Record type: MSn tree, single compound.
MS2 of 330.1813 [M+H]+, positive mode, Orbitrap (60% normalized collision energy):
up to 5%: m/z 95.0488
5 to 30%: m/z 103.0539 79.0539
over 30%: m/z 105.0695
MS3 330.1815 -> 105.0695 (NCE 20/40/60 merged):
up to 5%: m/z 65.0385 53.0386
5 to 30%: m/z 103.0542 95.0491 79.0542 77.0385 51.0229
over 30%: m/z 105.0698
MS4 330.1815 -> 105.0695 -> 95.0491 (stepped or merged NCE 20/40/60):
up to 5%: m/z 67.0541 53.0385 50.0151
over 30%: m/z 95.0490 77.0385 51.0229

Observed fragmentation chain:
C18H24N3O3+ -(C10H15N3O3)-> C8H9+
1. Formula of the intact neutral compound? C18H23N3O3
2. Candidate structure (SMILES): Cc1ccccc1CNC1CC(Cn2cc(C(=O)O)cn2)CC1O
